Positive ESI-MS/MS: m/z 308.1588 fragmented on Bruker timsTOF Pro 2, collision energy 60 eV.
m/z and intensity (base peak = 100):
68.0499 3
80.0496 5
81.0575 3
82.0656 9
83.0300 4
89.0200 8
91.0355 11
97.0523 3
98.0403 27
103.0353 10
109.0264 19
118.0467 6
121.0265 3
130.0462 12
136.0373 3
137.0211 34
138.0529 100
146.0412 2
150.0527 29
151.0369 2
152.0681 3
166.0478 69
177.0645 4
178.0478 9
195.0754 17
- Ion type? [M+H]+
- Give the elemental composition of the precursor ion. C13H21F3N3O2+
- Give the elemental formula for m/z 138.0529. C5H7F3N+
- Neutral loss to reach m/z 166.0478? C7H14N2O
- Identify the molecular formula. C13H20F3N3O2
- Which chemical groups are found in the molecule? amide, tertiary amine, pyrrolidine, trifluoromethyl
- SMILES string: NC(=O)C1CN(CC(=O)NCC2CCC2)CC1C(F)(F)F
